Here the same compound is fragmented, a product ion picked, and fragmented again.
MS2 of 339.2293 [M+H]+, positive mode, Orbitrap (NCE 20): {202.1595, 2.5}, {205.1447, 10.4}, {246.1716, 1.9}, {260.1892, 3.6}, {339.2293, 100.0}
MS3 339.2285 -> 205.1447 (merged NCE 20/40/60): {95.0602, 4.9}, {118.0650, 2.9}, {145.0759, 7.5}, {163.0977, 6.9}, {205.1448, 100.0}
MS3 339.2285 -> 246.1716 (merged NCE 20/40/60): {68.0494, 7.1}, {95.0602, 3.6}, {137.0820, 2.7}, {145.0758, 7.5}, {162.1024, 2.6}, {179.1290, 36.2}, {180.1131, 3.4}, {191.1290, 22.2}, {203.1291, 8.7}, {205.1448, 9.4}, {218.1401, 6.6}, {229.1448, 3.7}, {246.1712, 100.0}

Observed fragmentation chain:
C19H27N6+ -(C8H10N2)-> C11H17N4+
C19H27N6+ -(C6H7N)-> C13H20N5+
Based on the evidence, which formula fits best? C19H26N6. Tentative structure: c1ncccc1CN1CCN(c2nc(C)cc(N3CCCC3)n2)CC1.
